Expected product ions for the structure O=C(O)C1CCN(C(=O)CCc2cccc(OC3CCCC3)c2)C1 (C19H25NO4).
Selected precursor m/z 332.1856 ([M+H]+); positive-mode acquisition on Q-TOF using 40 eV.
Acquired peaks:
mass/charge|Rel. Int.|assignment
121.0652|100|C8H9O+
116.0710|95|C5H10NO2+
98.0604|92|C5H8NO+
107.0496|32|C7H7O+
70.0655|13|C4H8N+
149.0602|12|C9H9O2+
93.0701|7|C7H9+
103.0544|7|C8H7+
CCS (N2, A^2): 186.0
